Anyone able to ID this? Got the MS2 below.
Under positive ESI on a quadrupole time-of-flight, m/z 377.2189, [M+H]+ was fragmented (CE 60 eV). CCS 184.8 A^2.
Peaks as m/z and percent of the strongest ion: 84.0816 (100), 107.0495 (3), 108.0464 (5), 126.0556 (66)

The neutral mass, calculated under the [M+H]+ assumption, is 377.2189 - 1.0073 = 376.2116 Da.
Tolerance 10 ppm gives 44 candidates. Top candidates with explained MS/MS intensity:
C19H28N4O4 +1.5 ppm, 100%
C19H29ClN6 -6.9 ppm, 100%
C15H24N10O2 +8.6 ppm, 100%
In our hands C19H28N4O4 and C19H29ClN6 covered the product ions equally; we went with C19H28N4O4 (+1.5 ppm, RDBE 8).
Consistent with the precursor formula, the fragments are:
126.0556 C6H8NO2+, loss of C13H21N3O2
108.0464 C6H6NO+, loss of C13H23N3O3
107.0495 C7H7O+, loss of C12H22N4O3
84.0816 C5H10N+, loss of C14H19N3O4
Parts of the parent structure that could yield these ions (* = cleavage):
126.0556 *n1c(C)cc(O)cc1=O
108.0464 *c1cc(C)n(*)c(=O)c1
84.0816 *CN1CCCC1
The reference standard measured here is 4-hydroxy-6-methyl-1-(3-oxo-3-{4-[2-(pyrrolidin-1-yl)acetyl]piperazin-1-yl}propyl)-1,2-dihydropyridin-2-one, C19H28N4O4, Cc1cc(O)cc(=O)n1CCC(=O)N1CCN(C(=O)CN2CCCC2)CC1.
